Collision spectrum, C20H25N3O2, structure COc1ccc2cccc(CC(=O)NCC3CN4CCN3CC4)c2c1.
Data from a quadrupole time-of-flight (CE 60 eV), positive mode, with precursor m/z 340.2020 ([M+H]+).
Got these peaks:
Large [over 30%] | 125.108 [C7H13N2+]; 128.063 [C10H8+]; 171.081 [C12H11O+]
Medium [5 to 30%] | 70.066 [C4H8N+]; 82.066 [C5H8N+]; 83.061 [C4H7N2+]; 94.066 [C6H8N+]; 96.082 [C6H10N+]; 97.078 [C5H9N2+]; 99.092 [C5H11N2+]; 110.084 [C6H10N2+]; 156.058
Small [up to 5%] | 80.050 [C5H6N+]; 82.053 [C4H6N2+]; 84.082 [C5H10N+]; 141.070 [C11H9+]
Ion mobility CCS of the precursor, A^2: 175.2
